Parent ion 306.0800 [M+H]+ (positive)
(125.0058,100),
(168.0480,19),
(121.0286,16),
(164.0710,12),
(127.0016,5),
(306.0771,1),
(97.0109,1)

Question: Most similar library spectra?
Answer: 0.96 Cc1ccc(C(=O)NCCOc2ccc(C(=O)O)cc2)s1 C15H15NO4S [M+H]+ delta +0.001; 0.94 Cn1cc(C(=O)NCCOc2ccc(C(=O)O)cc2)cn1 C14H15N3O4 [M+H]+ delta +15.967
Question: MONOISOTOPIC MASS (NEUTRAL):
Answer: 305.0722
Question: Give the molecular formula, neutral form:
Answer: C15H15NO4S
Question: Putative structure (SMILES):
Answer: Cc1cscc1C(=O)NCCOc1ccc(C(=O)O)cc1
Question: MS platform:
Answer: Bruker timsTOF Pro 2
Question: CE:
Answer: 20 eV
Question: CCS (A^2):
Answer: 174.5
